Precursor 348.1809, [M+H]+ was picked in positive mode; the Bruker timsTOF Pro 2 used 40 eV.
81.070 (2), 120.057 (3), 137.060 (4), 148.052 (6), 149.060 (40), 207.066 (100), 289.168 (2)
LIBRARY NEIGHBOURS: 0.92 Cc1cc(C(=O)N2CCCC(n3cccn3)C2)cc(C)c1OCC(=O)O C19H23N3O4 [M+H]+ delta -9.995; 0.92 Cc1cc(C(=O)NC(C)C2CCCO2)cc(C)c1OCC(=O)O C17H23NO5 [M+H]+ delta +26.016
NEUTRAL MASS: 347.1733
CANDIDATE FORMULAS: C19H25NO5 (+1.0 ppm), C17H22FN5O2 (-6.1 ppm), C16H29NO5S (-8.7 ppm); 41 CHNOPSFCl formulas within 10 ppm
FORMULA: C19H25NO5
PRECURSOR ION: C19H26NO5+
FRAGMENTS: 207.066 C11H11O4+, 149.060 C9H9O2+, 148.052 C9H8O2+, 137.060 C8H9O2+, 120.057 C8H8O+
SMILES: Cc1cc(C(=O)N2CCOC3CCCCC32)cc(C)c1OCC(=O)O
